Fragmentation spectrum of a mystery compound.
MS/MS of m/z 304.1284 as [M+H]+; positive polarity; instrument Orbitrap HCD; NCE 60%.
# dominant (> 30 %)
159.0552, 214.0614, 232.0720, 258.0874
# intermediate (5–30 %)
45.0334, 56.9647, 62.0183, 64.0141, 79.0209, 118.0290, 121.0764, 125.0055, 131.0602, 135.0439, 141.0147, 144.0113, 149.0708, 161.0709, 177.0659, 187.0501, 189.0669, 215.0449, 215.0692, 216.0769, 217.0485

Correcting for [M+H]+, the parent compound comes out at 304.1284 - 1.0073 = 303.1211 Da.
Mass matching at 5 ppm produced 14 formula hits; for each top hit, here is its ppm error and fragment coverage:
C10H18ClN7O2 +0.2 ppm, 55%
C9H18N7O3P +0.8 ppm, 64%
C15H17N3O4 -2.6 ppm, 78%
C7H19ClFN7O3 -3.5 ppm, 70%
Top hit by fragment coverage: C15H17N3O4 [-2.6 ppm, RDBE 9]
Assign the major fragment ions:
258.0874 C13H12N3O3+, loss of ethanol (C2H6O)
232.0720 C11H10N3O3+, loss of C4H8O
216.0769 C11H10N3O2+, loss of C4H8O2
215.0449 C11H7N2O3+, loss of C4H11NO
214.0614 C11H8N3O2+, loss of C4H10O2
45.0334 C2H5O+, loss of C13H13N3O3
Each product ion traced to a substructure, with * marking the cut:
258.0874 *CCn1cnc2c(oc3nc(OC)cc(C)c32)c1=O
232.0720 *n1cnc2c(oc3nc(OC)cc(C)c32)c1=O
216.0769 *Cn1cnc2c(oc3nc(*)cc(C)c32)c1=O
214.0614 *Cn1cnc2c(oc3nc(*)cc(C)c32)c1=O
Compound: CCOCCn1cnc2c(oc3nc(OC)cc(C)c32)c1=O; Formula: C15H17N3O4
